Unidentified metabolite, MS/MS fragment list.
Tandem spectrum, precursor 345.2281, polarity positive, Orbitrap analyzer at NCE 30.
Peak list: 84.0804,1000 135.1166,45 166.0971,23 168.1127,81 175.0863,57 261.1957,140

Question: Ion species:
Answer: [M+H]+
Question: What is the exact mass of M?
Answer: 344.2212
Question: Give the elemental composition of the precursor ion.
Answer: C19H29N4O2+
Question: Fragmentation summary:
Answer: 261.1957 C16H25N2O+, 175.0863 C10H11N2O+, 168.1127 C8H14N3O+, 135.1166 C10H15+, 84.0804 C5H10N+
Question: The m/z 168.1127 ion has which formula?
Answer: C8H14N3O+
Question: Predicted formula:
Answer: C19H28N4O2
Question: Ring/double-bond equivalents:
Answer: 8
Question: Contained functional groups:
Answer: urea, piperidine
Question: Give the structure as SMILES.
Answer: Cc1noc(C2CCCCN2C(=O)NC2CC3CC2C2CCCC32)n1
